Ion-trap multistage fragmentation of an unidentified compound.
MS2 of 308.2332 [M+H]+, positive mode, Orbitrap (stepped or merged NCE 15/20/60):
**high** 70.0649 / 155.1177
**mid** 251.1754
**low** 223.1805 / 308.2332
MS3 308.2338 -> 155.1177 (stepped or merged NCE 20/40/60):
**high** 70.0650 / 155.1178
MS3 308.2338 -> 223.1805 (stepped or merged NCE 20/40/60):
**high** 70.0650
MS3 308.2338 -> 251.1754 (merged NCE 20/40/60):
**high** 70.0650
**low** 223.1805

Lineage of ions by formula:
C17H30N3O2+ -(C9H15NO)-> C8H15N2O+
C17H30N3O2+ -(C4H7NO)-> C13H23N2O+
C17H30N3O2+ -(C3H7N)-> C14H23N2O2+
FORMULA	C17H29N3O2
SMILES	C1CC(C(=O)NC2CC2)N(C(=O)NC(C)C2CCCCC2)C1
